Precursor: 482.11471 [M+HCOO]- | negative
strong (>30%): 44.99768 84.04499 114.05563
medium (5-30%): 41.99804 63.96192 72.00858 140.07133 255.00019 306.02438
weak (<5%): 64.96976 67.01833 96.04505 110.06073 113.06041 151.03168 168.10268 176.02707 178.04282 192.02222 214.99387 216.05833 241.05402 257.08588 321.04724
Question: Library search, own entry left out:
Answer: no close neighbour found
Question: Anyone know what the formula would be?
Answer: C20H24ClN3O4S
Question: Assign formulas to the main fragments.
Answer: 255.00019 C10H8ClN2O2S-, 140.07133 C7H10NO2-, 114.05563 C5H8NO2-, 84.04499 C4H6NO-, 72.00858 C2H2NO2-
Question: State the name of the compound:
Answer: N-{1-[5-(3-CHLOROPHENYL)-4-METHYL-1,1-DIOXIDO-3-ISOTHIAZOLYL]-4-PIPERIDINYL}TETRAHYDRO-2-FURANCARBOXAMIDE
Question: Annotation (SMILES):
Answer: CC1=C(c2cccc(Cl)c2)S(=O)(=O)N=C1N1CCC(NC(=O)C2CCCO2)CC1
Question: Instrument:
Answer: Orbitrap ID-X
Question: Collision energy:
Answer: NCE 60%
